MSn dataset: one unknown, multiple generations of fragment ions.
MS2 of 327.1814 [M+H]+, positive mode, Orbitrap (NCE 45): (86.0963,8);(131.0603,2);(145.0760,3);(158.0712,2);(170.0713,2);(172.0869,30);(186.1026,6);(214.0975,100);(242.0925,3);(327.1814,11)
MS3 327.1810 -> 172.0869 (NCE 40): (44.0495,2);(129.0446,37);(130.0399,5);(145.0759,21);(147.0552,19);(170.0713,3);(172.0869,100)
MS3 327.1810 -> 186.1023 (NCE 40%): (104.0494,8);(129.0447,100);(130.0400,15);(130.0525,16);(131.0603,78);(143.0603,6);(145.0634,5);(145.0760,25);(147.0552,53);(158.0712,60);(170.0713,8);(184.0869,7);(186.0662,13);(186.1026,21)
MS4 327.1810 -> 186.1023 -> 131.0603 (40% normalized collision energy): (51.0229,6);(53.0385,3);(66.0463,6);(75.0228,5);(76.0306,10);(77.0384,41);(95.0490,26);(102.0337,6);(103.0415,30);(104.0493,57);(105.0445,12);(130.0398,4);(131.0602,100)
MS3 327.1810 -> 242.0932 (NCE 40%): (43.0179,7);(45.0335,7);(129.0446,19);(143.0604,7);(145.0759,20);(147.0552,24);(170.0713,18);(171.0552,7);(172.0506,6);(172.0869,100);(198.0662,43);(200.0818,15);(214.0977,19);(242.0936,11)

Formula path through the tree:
C18H23N4O2+ -(C8H13NO2)-> C10H10N3+
C18H23N4O2+ -(C7H11NO2)-> C11H12N3+ -(C3H5N)-> C8H7N2+
C18H23N4O2+ -(C5H11N)-> C13H12N3O2+
1. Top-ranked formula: C18H22N4O2
2. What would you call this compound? 2-[2-(piperidine-1-carbonyl)morpholin-4-yl]quinoxaline
3. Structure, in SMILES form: O=C(C1CN(c2cnc3ccccc3n2)CCO1)N1CCCCC1
